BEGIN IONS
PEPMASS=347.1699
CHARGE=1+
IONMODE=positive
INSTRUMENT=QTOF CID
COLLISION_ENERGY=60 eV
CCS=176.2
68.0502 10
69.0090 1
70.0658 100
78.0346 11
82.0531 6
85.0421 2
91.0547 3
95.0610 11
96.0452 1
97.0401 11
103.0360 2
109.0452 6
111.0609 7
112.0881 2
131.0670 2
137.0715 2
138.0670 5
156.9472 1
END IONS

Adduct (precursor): [M+H]+
Empirical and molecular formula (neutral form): C15H21F3N4O2
2D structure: Cc1nc(C2CCCN2C(=O)NC(C2CCCC2)C(F)(F)F)no1
